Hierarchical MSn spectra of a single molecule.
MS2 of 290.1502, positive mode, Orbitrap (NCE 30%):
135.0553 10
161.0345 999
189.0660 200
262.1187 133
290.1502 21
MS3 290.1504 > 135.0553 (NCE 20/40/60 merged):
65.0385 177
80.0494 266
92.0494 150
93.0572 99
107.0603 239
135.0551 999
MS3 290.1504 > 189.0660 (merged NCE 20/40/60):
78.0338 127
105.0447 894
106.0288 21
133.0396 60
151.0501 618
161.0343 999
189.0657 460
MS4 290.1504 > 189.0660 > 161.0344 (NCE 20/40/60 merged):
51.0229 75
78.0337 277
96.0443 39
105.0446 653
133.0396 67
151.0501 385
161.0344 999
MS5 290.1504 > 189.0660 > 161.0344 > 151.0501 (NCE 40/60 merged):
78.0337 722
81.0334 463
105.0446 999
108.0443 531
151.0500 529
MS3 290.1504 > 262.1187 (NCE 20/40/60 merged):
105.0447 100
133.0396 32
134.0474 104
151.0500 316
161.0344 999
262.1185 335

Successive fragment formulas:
C15H20N3O3+ -(C8H13NO2)-> C7H7N2O+
C15H20N3O3+ -(C5H11NO)-> C10H9N2O2+ -(C2H4)-> C8H5N2O2+
C15H20N3O3+ -(C2H4)-> C13H16N3O3+
Q: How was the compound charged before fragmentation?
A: [M+H]+
Q: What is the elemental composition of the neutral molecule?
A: C15H19N3O3
Q: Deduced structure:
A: CCOc1nc2ccc(C(=O)NCC3CCCO3)cc2[nH]1
